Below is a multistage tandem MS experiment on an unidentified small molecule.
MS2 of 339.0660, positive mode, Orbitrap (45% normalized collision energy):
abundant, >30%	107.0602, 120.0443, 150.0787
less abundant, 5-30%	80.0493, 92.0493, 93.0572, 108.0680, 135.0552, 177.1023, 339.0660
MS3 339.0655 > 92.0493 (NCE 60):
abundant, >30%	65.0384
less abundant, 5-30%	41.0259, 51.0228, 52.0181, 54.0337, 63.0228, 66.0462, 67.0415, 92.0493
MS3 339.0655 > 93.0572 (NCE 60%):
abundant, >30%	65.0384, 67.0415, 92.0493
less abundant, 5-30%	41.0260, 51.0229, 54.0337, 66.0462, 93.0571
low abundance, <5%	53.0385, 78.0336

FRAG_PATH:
C16H17Cl2N2O2+ -(C10H11Cl2NO2)-> C6H6N+
C16H17Cl2N2O2+ -(C10H10Cl2NO2)-> C6H7N+
adduct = [M+H]+
formula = C16H16Cl2N2O2
smiles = O=C(CCCOc1ccc(Cl)cc1Cl)NCc1ccncc1
